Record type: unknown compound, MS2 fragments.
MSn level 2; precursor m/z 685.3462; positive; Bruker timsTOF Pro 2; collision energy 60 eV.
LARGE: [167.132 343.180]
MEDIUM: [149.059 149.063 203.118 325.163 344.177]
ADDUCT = [2M+H]+
FORMULA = C18H22N4O3
GROUPS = amide, benzene ring, piperidine
SMILES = C(C(=O)N1CCC(c2nncn2C)CC1)c1ccc2c(c1)OCCO2
NAME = 2-(2,3-dihydro-1,4-benzodioxin-6-yl)-1-[4-(4-methyl-4H-1,2,4-triazol-3-yl)piperidin-1-yl]ethan-1-one
